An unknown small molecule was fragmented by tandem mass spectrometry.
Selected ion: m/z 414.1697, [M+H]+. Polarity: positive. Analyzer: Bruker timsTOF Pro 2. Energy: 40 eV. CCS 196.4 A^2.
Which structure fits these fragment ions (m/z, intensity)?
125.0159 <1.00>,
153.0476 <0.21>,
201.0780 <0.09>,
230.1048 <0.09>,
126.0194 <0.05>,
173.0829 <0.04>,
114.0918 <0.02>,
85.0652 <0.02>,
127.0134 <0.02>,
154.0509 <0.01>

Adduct [M+H]+ -> M = 414.1697 - 1.0073 = 413.1624 Da
125 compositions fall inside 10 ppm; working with C21H24ClN5O2 (+1.4 ppm; RDBE 12).
Observed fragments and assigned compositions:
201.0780 C10H9N4O+, loss of C11H16ClNO
173.0829 C9H9N4+, loss of C12H16ClNO2
153.0476 C9H10Cl+, loss of C12H15N5O2
125.0159 C7H6Cl+, loss of C14H19N5O2; chlorobenzyl
Substructures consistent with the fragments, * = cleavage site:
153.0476 *C(CC)c1ccc(Cl)cc1
125.0159 *C(*)c1ccc(Cl)cc1
Spectrum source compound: CCC(c1ccc(Cl)cc1)N1CCC(OC)(c2nc(-c3cnccn3)no2)CC1, C21H24ClN5O2.
